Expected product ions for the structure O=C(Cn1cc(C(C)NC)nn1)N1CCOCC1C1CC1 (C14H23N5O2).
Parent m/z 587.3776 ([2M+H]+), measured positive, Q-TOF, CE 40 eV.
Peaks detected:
(124.076,11)(C7H10NO+) (140.108,11)(C8H14NO+) (151.088,100)
(168.103,37)(C9H14NO2+) (195.113,6) (235.145,64)
(263.151,34)(C13H19N4O2+) (294.194,41)(C14H24N5O2+)
